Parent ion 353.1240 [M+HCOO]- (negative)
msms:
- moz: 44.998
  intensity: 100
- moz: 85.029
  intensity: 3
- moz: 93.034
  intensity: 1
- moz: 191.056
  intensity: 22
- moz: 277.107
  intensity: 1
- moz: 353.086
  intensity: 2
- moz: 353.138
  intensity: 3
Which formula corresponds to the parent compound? C16H20O6
Predicted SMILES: C=CC12COC(=O)C(=C)C1C(O)C(C(=C)C(=O)OC)C(O)C2
Identify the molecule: 12-Methoxyvernolepin
Natural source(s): Baccharoides lasiopus
Instrument: Orbitrap ID-X
Collision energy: stepped or merged NCE 15/20/60
